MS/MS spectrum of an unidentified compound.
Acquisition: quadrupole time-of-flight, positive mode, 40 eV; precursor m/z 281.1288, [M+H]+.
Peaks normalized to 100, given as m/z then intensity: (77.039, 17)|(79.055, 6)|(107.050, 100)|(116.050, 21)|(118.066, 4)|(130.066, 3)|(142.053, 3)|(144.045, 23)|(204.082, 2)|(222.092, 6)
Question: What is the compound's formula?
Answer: C17H16N2O2
Question: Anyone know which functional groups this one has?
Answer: amide, phenol, benzene ring, indole
Question: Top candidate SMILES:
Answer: CN(Cc1cccc(O)c1)C(=O)c1cccc2[nH]ccc12
